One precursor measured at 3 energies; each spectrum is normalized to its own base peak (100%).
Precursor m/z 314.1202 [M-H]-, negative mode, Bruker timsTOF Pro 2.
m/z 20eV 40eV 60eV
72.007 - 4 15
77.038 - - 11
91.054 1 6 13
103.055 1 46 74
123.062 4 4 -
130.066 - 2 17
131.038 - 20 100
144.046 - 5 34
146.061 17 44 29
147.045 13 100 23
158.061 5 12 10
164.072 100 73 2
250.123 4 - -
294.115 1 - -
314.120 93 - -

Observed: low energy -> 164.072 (C9H10NO2-) base peak; high energy -> 131.038 (C8H5NO-) base peak.
{"formula": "C18H18FNO3", "name": "(2S)-2-[2-(2-fluorophenyl)propanamido]-3-phenylpropanoic acid", "smiles": "CC(C(=O)NC(Cc1ccccc1)C(=O)O)c1ccccc1F"}
